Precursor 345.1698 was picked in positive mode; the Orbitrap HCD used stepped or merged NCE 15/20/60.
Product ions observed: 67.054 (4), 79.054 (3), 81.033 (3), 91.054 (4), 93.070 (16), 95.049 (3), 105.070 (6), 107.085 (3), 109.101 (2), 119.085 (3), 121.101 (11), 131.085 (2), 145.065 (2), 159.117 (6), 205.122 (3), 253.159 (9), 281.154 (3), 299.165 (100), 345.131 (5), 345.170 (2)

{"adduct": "[M+H]+", "neutral_mass": "344.1624", "neutral_losses": "CH2O2 (formic acid (or H2O + CO)) to 299.165", "formula": "C20H24O5", "rdbe": "9", "class": "Organoheterocyclic compounds > Lactones > Delta valerolactones", "name": "Isochiliolide lactone", "smiles": "CC1CCC2(C)C3(C)CCC2(OC3=O)C12CC(c1ccoc1)OC2=O", "main_genus": "Conyza"}
